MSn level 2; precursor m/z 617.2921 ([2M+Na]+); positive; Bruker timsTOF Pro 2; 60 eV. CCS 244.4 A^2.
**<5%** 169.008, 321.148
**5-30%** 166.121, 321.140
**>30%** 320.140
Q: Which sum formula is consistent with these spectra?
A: C14H23N3O2S
Q: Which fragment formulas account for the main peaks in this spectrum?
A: 320.140 C14H23N3NaO2S+; 166.121 C8H17NNaO+
Q: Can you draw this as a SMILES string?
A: COC1(C)CCCN(C(=O)NCCc2nccs2)CC1
